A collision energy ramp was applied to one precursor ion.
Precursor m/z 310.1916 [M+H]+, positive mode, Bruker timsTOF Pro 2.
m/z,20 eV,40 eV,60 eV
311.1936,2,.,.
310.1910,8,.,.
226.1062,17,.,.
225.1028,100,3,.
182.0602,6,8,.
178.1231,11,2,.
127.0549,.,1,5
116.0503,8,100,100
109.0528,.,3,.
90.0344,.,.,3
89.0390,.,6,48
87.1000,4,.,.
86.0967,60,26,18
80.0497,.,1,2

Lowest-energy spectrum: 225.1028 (C14H13N2O+) on top. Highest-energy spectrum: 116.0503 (C8H6N+) on top.
Question: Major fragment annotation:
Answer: 225.1028 C14H13N2O+, 178.1231 C11H16NO+, 116.0503 C8H6N+, 89.0390 C7H5+, 86.0967 C5H12N+
Question: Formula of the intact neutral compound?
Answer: C19H23N3O
Question: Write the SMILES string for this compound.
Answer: N#Cc1cccc(CNCC(c2ccco2)N2CCCCC2)c1
